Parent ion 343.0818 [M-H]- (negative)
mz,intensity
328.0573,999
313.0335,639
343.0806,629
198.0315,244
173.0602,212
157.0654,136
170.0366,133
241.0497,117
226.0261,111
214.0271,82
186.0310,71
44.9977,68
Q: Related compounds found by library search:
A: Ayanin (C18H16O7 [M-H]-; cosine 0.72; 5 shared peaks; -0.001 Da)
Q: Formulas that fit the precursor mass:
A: C18H16O7 (-1.5 ppm), C10H18ClFN4O6 (-2.4 ppm), C11H16N6O5S (-3.5 ppm), C7H17F5N6S2 (+4.2 ppm); 53 CHNOPSFCl formulas within 5 ppm
Q: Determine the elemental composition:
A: C18H16O7
Q: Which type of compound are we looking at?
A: Flavonoids / O-methylated flavonoids
Q: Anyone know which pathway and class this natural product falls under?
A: Shikimates and Phenylpropanoids / Flavonoids / Flavones
Q: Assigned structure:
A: COc1ccc(-c2cc(=O)c3c(O)c(OC)c(O)c(OC)c3o2)cc1
Q: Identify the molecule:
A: Nevadensin
Q: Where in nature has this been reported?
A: Mentha x piperita, Limnophila geoffrayi, Ocimum americanum, Helianthus annuus, among others
Q: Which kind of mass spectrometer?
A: Orbitrap ID-X
Q: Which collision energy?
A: merged NCE 20/30/60
